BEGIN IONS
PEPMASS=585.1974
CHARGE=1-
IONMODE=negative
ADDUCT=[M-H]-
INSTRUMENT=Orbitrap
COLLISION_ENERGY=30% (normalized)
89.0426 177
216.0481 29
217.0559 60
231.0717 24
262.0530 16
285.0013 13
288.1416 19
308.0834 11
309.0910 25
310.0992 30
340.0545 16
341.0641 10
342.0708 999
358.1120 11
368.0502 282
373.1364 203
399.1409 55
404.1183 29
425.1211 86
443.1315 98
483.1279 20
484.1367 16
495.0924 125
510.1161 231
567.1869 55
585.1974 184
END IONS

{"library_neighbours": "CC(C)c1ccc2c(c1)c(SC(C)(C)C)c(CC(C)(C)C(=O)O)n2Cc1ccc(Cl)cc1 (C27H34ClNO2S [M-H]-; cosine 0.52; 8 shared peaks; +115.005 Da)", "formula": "C34H35ClN2O3S", "fragments": "567.1869 C34H32ClN2O2S-; 495.0924 C29H20ClN2O2S-; 342.0708 C19H17ClNOS-; 310.0992 C19H17ClNO-; 89.0426 C4H9S-", "class": "Organoheterocyclic compounds / Quinolines and derivatives", "smiles": "c1(CC(C)(C)C(=O)O)c(SC(C)(C)C)c2cc(OCc3ccc4ccccc4n3)ccc2n1Cc1ccc(Cl)cc1", "name": "Quiflapon"}
